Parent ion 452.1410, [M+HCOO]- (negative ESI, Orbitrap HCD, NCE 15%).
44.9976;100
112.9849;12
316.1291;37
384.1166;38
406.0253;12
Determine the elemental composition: C18H22FN5O3S
Precursor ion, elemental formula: C19H23FN5O5S-
Contained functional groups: sulfonamide; benzene ring; morpholine; aryl fluoride
Structure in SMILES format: CN(C1CN(c2ccc(-c3ccc(F)cc3)nn2)C1)S(=O)(=O)N1CCOCC1
